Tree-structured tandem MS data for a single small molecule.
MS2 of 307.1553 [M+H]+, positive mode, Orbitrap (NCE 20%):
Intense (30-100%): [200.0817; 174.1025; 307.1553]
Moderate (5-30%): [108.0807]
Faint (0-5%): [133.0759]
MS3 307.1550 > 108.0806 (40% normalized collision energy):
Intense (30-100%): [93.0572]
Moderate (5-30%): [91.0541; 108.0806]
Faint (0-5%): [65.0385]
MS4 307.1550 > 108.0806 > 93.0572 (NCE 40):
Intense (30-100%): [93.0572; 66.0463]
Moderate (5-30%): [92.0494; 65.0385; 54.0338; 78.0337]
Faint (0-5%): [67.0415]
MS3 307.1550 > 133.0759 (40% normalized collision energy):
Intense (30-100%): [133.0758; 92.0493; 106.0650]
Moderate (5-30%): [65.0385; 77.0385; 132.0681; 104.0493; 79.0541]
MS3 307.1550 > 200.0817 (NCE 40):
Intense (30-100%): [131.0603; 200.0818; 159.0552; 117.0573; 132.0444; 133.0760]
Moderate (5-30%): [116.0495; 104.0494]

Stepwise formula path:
C18H19N4O+ -(C11H9N3O)-> C7H10N+ -(CH3)-> C6H7N+
C18H19N4O+ -(C10H10N2O)-> C8H9N2+
C18H19N4O+ -(C7H9N)-> C11H10N3O+
Composition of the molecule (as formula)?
C18H18N4O
Translate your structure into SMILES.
Cc1ccc(NC(=O)Nc2cc(C)nn2-c2ccccc2)cc1
Name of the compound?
N-(4-methylphenyl)-N'-(3-methyl-1-phenyl-1H-pyrazol-5-yl)urea
